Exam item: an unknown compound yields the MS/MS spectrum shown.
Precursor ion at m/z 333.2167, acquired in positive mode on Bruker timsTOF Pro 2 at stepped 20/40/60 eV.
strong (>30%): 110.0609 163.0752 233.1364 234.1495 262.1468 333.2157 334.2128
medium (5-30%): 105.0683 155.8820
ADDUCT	[M+H]+
FORMULA	C19H28N2O3
SMILES	COCC1CC(OC)CN1C(=O)c1ccc(CN2CCCC2)cc1
